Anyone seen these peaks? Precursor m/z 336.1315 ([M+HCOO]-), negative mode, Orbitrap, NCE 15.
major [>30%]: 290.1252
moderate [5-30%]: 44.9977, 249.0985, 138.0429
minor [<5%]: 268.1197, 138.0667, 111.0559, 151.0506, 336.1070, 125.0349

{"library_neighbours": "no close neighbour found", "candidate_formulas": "C13H17N5O3 (+0.5 ppm), C11H19F2N5S (+1.3 ppm), C13H25NO2S2 (+2.2 ppm), C10H21ClF3N3O (+2.7 ppm), C10H18FN5O4 (-3.4 ppm); 8 CHNOPSFCl formulas within 5 ppm", "formula": "C13H17N5O3", "fragments": "290.1252 C13H16N5O3-, 249.0985 C11H13N4O3-", "smiles": "Cc1noc(C)c1NC(=O)Cn1nc2n(c1=O)CCCC2"}
